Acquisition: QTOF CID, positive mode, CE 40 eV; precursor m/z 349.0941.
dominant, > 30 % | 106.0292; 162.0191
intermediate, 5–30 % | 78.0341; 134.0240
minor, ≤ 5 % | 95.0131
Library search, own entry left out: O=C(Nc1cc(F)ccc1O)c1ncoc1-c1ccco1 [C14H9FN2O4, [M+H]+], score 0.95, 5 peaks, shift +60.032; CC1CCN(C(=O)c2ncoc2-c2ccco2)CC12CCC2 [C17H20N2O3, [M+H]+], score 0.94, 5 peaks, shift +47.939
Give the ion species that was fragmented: [M+H]+
Elemental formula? C18H12N4O4
Assigned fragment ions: 162.0191 C8H4NO3+, 134.0240 C7H4NO2+, 106.0292 C6H4NO+
Output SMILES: N(C(=O)c1ncoc1-c1ccco1)c1ccc(Oc2ncccn2)cc1
